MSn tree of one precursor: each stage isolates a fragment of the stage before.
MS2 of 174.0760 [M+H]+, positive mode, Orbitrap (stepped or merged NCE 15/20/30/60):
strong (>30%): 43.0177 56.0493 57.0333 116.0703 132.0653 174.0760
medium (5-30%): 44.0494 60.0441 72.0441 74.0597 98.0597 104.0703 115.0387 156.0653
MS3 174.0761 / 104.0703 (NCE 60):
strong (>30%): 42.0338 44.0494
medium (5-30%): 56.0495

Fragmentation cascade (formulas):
C7H12NO4+, minus C3H2O2 gives C4H10NO2+
Give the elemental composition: C7H11NO4. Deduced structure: CC(=O)N1CC(OCC(=O)O)C1.
